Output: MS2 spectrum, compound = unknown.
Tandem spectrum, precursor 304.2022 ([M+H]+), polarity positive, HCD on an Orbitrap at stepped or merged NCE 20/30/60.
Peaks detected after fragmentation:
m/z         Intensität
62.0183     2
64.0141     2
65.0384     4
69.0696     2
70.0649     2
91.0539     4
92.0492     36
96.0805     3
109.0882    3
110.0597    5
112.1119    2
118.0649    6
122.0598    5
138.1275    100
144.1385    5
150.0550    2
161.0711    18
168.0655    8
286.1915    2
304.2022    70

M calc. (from [M+H]+): 304.2022 - 1.0073 = 303.1949 Da
The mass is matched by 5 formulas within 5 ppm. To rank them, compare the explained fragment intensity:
C17H25N3O2 +0.8 ppm, 94%
C10H25N9S -1.4 ppm, 75%
C12H26ClN7 +3.6 ppm, 66%
C14H26FN3O3 -3.0 ppm, 61%
C15H30NO3P -4.6 ppm, 61%
Discriminating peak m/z 161.0711: C17H25N3O2 explains as C9H9N2O+; C10H25N9S has no candidate.
Final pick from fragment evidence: C17H25N3O2, at +0.8 ppm, RDBE 7.
Interpretation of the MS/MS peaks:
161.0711 C9H9N2O+, loss of C8H17NO
138.1275 C9H16N+, loss of C8H10N2O2
122.0598 C7H8NO+, loss of C10H18N2O
110.0597 C6H8NO+, loss of C11H18N2O
92.0492 C6H6N+, loss of C11H20N2O2
91.0539 C7H7+, loss of C10H19N3O2
65.0384 C5H5+, loss of C12H21N3O2
Assign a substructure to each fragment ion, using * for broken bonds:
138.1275 *CC1CCN(C2CC2)CC1
122.0598 *c1ncc(C)cc1OC
92.0492 *c1cc(C)cnc1*
The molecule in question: N-[(1-cyclopropylpiperidin-4-yl)methyl]-3-methoxy-5-methylpyridine-2-carboxamide (C17H25N3O2), SMILES C1CC(CNC(=O)c2ncc(C)cc2OC)CCN1C1CC1.
